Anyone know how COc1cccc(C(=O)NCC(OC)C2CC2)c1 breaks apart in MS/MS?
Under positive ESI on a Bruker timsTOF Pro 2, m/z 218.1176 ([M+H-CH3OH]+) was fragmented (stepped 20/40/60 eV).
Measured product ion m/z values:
{63.023, 2.2%} C5H3+|{67.054, 3.4%} C5H7+|{77.039, 33.5%} C6H5+|{92.026, 26.3%} C6H4O+|{107.050, 26.2%} C7H7O+|{135.045, 100.0%} C8H7O2+|{218.118, 15.3%} C13H16NO2+
Ion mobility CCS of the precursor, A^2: 147.6
